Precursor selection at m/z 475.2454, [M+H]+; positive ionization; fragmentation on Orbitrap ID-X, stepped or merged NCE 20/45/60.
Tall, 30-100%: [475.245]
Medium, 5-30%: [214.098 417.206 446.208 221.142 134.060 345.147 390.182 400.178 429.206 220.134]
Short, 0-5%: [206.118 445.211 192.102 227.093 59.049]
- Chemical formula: C26H30N6O3
- Functional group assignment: lactam, alcohol, aniline nitrogen, benzene ring, piperidine, pyrimidine
- Give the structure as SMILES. CCOc1cc(N2CCC(O)CC2)ccc1Nc1ncc2c(n1)N(C)c1ccccc1C(=O)N2C
- Known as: XMD8-92
